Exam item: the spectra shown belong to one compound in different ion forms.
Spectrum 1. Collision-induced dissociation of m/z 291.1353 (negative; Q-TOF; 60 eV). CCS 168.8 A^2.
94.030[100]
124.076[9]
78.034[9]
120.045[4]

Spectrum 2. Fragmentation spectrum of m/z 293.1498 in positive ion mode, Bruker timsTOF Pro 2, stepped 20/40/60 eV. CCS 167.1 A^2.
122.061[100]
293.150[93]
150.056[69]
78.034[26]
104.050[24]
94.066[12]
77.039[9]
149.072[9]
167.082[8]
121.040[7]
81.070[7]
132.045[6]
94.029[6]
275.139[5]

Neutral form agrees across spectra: 292.1426 from 291.1353 as [M-H]-; 292.1425 from 293.1498 as [M+H]+.
formula: C15H20N2O4
fragments: from the [M+H]+ precursor, 150.056 C8H8NO2+, 122.061 C7H8NO+, 104.050 C7H6N+, 94.066 C6H8N+, 78.034 C5H4N+
smiles: CCOc1cccnc1C(=O)NC1CCC(C(=O)O)CC1
